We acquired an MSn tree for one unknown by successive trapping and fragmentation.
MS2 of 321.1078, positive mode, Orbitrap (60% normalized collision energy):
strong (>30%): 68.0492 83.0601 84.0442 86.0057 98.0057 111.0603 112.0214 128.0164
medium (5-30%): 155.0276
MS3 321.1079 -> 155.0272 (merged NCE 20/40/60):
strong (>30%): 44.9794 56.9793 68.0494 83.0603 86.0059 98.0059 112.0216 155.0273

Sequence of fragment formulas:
C13H19F2N2O3S+ -(C7H12F2O2)-> C6H7N2OS+
ADDUCT: [M+H]+
FORMULA: C13H18F2N2O3S
SMILES: C1CC(O)(CNC(=O)c2cnc(COC)s2)CCC1(F)F
